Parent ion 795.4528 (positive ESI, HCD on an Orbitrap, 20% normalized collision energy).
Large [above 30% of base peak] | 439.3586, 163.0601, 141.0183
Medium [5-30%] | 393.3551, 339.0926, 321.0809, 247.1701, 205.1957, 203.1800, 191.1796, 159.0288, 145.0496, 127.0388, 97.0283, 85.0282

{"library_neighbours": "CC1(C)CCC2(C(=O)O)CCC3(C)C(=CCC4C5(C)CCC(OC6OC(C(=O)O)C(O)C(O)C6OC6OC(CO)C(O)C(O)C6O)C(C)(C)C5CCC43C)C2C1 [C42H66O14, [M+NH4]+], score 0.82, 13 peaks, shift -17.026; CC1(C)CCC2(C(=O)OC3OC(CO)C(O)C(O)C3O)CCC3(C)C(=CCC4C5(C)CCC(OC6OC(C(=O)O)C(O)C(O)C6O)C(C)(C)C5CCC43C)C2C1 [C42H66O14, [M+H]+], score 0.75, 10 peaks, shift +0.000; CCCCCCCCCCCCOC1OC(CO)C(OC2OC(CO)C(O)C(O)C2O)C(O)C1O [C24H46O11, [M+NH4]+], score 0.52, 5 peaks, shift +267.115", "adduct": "[M+H]+", "formula": "C42H66O14", "rdbe": "10", "class": "Terpene glycosides", "np_class": "Terpenoids; Triterpenoids", "smiles": "CC1(C)CCC2(C(=O)O)CCC3(C)C(=CCC4C5(C)CCC(OC6OC(C(=O)O)C(O)C(OC7OC(CO)C(O)C(O)C7O)C6O)C(C)(C)C5CCC43C)C2C1", "name": "Calenduloside G"}
